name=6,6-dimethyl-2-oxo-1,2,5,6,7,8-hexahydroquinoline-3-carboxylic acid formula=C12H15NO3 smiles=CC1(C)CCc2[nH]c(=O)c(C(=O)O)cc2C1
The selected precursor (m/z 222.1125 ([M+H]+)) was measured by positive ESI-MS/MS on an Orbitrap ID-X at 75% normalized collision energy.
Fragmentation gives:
- Big peaks [30-100%]: 65.0385 79.0542 91.0542 120.0445 [C7H6NO+]
- Mid-size peaks [5-30%]: 43.0179 93.0699 95.0492 105.0699
